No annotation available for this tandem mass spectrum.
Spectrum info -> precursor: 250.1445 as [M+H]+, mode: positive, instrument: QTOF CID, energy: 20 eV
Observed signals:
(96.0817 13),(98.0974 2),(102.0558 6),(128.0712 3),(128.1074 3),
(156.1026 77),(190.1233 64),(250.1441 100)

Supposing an [M+H]+ ion, M works out to 250.1445 - 1.0073 = 249.1372 Da.
How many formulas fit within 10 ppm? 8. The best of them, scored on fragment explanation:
C11H20FNO4 -1.7 ppm, 53%
C14H19NO3 +2.9 ppm, 91%
C8H20N5O2P +7.1 ppm, 91%
Result: C14H19NO3 (+2.9 ppm, RDBE 6). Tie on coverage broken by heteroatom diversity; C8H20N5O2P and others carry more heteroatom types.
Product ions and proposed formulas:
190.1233 C12H16NO+, loss of C2H4O2
156.1026 C8H14NO2+, loss of C6H6O
128.1074 C7H14NO+, loss of C7H6O2
128.0712 C6H10NO2+, loss of C8H10O
102.0558 C4H8NO2+, loss of C10H12O
96.0817 C6H10N+, loss of C8H10O3
Suggested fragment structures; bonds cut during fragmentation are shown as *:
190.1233 *CN1CCCC1COc1ccccc1
156.1026 *CC1CCCN1CC(=O)OC
128.1074 *CC1CCCN1CC(*)=O
102.0558 *CN(*)CC(=O)OC
Spectrum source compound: COC(=O)CN1CCCC1COc1ccccc1, C14H19NO3.
